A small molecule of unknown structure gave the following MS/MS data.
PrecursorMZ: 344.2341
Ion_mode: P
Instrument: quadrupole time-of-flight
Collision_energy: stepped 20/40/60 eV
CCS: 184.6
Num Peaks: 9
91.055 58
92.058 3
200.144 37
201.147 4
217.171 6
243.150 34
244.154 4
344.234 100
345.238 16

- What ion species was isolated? [M+H]+
- Formula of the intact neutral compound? C20H29N3O2
- Compound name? 1-{8-benzyl-8-azabicyclo[3.2.1]octan-3-yl}-3-[(oxolan-2-yl)methyl]urea
- Candidate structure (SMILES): O=C(NCC1CCCO1)NC1CC2CCC(C1)N2Cc1ccccc1
